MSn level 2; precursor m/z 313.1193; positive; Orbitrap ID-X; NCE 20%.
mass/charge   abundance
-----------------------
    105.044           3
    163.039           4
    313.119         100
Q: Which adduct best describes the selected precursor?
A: [M+H]+
Q: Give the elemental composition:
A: C18H12N6
Q: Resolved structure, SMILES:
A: c1ccc(-c2nc(-c3ccccn3)nc(-c3ccccn3)n2)nc1
